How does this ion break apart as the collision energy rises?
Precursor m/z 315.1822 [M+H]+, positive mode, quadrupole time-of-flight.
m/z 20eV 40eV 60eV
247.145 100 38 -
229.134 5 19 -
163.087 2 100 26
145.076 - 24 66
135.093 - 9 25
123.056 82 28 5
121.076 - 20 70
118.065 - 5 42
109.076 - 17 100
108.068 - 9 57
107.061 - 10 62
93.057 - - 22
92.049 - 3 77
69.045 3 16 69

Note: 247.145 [C14H19N2O2+] is the top peak at low CE, replaced by 109.076 [C6H9N2+] once the energy is high.
For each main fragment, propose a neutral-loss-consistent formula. 247.145 C14H19N2O2+; 229.134 C14H17N2O+; 163.087 C9H11N2O+; 145.076 C9H9N2+; 135.093 C8H11N2+; 123.056 C6H7N2O+; 121.076 C7H9N2+; 118.065 C8H8N+
Formula: C17H22N4O2
Compound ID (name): 3-methyl-N-{4-[3-(1H-pyrazol-1-yl)propanamido]phenyl}butanamide
What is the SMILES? CC(C)CC(=O)Nc1ccc(NC(=O)CCn2cccn2)cc1
